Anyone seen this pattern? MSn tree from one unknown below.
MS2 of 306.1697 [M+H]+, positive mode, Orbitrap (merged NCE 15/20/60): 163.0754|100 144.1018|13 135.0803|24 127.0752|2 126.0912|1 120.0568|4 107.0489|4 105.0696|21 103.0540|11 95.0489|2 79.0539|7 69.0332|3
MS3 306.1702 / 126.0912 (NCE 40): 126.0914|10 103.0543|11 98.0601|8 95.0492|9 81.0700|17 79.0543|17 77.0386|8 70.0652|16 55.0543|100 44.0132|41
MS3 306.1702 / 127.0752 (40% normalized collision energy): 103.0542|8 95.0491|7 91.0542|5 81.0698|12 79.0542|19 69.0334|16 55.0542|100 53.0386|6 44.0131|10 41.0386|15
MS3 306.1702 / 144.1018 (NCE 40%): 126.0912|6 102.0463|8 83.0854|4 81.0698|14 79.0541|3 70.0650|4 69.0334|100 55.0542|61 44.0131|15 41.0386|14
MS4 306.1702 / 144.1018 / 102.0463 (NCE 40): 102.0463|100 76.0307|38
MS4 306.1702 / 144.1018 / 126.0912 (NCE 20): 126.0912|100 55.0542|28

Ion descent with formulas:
C17H24NO4+, minus C10H12O3 gives C7H12NO+
C17H24NO4+, minus C10H13NO2 gives C7H11O2+
C17H24NO4+, minus C10H10O2 gives C7H14NO2+, minus H2O gives C7H12NO+
Candidate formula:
C17H23NO4
Compound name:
(2RS,3SR)-2-ethyl-N-[(4S)-6-methoxy-3,4-dihydro-2H-1-benzopyran-4-yl]oxolane-3-carboxamide
Can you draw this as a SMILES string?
CCC1OCCC1C(=O)NC1CCOc2ccc(OC)cc21
